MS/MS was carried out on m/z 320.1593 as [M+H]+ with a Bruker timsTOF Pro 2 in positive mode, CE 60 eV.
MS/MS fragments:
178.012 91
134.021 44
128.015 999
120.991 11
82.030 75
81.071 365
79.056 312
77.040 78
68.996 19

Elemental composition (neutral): C14H20F3N3O2. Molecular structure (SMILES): Cc1noc(C(F)(F)F)c1C(=O)NCC1(N(C)C)CCCC1.
